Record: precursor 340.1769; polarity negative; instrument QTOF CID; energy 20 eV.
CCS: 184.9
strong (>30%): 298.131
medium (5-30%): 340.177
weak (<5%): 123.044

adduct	[M-H]-
formula	C18H23N5O2
neutral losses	C3H6 (propene) to 298.131
rdbe	10
smiles	c1cnc(OC(C)C)c(NCC2CC(=O)N(C)C2c2ccncc2)n1
